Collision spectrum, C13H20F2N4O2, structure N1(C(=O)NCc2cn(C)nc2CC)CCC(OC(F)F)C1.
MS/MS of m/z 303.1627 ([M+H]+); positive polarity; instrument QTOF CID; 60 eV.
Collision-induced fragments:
strong (>30%): 95.0611 123.0925 166.0981
medium (5-30%): 80.0505 82.0661 [C5H8N+] 83.0609 [C4H7N2+] 88.0200 [C3H3FNO+] 108.0690 109.0768 111.0920 [C6H11N2+]
weak (<5%): 81.0581 97.0759 [C5H9N2+] 107.0616 138.0667 [C6H8N3O+]
